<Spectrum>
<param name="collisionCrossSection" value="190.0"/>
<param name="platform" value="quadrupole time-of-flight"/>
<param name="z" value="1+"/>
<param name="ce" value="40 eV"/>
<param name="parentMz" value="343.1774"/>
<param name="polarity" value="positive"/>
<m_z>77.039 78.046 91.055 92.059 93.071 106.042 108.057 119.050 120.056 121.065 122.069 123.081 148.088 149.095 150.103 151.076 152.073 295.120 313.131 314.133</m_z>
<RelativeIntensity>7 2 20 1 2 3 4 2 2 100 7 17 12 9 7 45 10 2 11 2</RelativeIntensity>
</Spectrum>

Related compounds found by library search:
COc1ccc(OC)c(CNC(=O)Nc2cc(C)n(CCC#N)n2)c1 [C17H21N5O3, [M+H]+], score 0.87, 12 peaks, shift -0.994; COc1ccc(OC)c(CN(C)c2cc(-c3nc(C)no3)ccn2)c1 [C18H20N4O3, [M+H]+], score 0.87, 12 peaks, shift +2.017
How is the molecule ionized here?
[M+H]+
Which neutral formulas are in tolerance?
C15H23FN4O4 (-0.6 ppm), C18H22N4O3 (+2.7 ppm), C16H24F2N4S (+3.4 ppm), C10H26N6O5S (+4.6 ppm), C12H23N8O2P (+5.7 ppm); 47 CHNOPSFCl formulas within 10 ppm
Empirical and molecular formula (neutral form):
C18H22N4O3
Product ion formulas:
151.076 C9H11O2+, 148.088 C8H10N3+, 123.081 C8H11O+, 121.065 C8H9O+, 91.055 C7H7+
Anyone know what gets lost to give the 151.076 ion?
C9H12N4O
RDBE:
10
Compound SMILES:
COc1ccc(OC)c(CNC(=O)c2ccnc(N3CCCC3)n2)c1
